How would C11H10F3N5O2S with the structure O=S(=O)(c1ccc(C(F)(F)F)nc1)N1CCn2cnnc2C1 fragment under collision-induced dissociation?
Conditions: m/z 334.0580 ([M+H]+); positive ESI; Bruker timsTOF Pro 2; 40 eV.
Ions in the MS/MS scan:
mz,intensity,formula
70.0407,4,C2H4N3+
83.0484,5,
96.0562,29,
97.0641,73,
109.0515,5,
123.0669,100,C5H7N4+
124.0743,33,
334.0589,15,C11H11F3N5O2S+
